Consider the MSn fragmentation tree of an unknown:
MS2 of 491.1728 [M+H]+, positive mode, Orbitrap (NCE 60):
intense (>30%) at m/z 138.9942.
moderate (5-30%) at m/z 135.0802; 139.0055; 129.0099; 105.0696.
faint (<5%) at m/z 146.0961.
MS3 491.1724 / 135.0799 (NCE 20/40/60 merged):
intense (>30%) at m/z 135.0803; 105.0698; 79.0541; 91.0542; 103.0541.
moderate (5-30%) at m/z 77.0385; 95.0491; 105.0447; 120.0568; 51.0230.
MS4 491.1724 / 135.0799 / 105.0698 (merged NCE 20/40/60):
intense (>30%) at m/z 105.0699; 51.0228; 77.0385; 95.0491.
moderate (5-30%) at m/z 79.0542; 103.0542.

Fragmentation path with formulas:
C28H28ClN2O4+, minus C19H17ClN2O3 gives C9H11O+, minus CH2O gives C8H9+
FORMULA	C28H27ClN2O4
SMILES	CCc1ccc(N2C(=O)CC(N(CCc3ccc(OC)cc3)C(=O)c3ccc(Cl)cc3)C2=O)cc1
